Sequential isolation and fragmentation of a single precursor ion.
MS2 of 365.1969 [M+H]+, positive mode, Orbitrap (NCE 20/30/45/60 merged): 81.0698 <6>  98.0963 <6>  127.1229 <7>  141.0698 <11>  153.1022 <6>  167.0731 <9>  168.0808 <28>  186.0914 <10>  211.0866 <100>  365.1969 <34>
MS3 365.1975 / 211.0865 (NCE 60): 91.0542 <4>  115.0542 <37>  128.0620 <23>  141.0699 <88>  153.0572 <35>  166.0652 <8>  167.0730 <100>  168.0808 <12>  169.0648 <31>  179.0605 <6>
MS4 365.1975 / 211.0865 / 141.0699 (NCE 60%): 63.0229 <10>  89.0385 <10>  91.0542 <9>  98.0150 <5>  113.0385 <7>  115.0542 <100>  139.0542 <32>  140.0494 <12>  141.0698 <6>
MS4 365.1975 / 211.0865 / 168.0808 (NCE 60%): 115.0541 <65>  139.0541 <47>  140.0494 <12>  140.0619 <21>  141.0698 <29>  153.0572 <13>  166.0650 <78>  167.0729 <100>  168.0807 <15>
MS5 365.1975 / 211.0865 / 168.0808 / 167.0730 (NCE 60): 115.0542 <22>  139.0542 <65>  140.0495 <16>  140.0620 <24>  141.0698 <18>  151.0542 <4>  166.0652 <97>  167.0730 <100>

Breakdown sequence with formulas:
C21H25N4O2+, minus C8H14N2O gives C13H11N2O+, minus CHNO gives C12H10N+, minus H gives C12H9N+
Q: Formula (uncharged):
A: C21H24N4O2
Q: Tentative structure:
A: Cc1nc(NC(=O)N2CC(=O)NC3CCCCC32)ccc1-c1ccccc1
